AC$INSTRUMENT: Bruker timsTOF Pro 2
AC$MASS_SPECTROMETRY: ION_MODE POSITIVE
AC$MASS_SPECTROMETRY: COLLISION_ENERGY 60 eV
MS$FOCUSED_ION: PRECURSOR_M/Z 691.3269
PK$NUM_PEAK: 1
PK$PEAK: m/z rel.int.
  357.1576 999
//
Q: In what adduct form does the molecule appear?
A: [2M+Na]+
Q: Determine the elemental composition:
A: C21H22N2O2
Q: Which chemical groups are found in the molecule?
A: amide, benzene ring, indole
Q: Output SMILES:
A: CCOC1CC(C(=O)Nc2c(-c3ccccc3)[nH]c3ccccc23)C1
